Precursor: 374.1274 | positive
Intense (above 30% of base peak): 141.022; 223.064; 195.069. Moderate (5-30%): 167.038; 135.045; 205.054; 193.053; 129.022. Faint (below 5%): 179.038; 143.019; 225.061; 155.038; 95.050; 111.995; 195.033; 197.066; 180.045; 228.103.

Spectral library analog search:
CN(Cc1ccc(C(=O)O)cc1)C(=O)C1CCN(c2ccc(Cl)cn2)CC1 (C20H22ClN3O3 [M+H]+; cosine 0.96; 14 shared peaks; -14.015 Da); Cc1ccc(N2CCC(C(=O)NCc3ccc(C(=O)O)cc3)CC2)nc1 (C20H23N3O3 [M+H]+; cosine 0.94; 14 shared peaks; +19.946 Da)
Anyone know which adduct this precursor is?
[M+H]+
Possible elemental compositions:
C19H20ClN3O3 (+2.2 ppm), C14H18ClF2N7O (-7.6 ppm), C9H15F4N9O3 (-8.8 ppm), C10H21F2N7O2S2 (+9.4 ppm); 104 CHNOPSFCl formulas within 10 ppm
So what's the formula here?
C19H20ClN3O3
Interpreted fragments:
223.064 C11H12ClN2O+, 195.069 C10H12ClN2+, 141.022 C6H6ClN2+
Assign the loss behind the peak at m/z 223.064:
C8H9NO2
Putative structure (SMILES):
O=C(O)c1cccc(CNC(=O)C2CCN(c3ccc(Cl)cn3)CC2)c1
Which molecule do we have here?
3-({[1-(5-chloropyridin-2-yl)piperidin-4-yl]formamido}methyl)benzoic acid
MS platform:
Bruker timsTOF Pro 2
Collision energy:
40 eV
CCS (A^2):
180.1
